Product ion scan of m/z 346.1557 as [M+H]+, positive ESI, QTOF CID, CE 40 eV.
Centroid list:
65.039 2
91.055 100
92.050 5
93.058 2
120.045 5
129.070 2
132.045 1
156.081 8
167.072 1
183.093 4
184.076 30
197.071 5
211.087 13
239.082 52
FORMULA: C21H19N3O2
SMILES: O=C(Cc1cccnc1)Nc1cccc(C(=O)NCc2ccccc2)c1
NAME: N-benzyl-3-[2-(pyridin-3-yl)acetamido]benzamide
